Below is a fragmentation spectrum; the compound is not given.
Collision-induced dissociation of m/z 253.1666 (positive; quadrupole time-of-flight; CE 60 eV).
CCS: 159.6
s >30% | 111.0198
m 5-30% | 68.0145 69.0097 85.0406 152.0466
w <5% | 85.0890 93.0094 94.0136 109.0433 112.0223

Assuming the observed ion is [M+H]+, M is 253.1666 - 1.0073 = 252.1593 Da.
Note: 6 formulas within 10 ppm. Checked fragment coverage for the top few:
C9H21FN4O3 -1.8 ppm, 85%
C12H20N4O2 +2.8 ppm, 95%
C10H25N2O3P -3.8 ppm, 83%
Fragment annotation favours C12H20N4O2, with a +2.8 ppm error and RDBE of 5.
Key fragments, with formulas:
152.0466 C6H6N3O2+, loss of C6H15N
85.0890 C5H11N+, loss of C7H10N3O2
85.0406 C3H5N2O+, loss of C9H16N2O
68.0145 C3H2NO+, loss of C9H19N3O
With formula C12H20N4O2, the structure that explains the spectrum is CCN(CC(C)C)C(=O)Nc1cc(OC)ncn1.
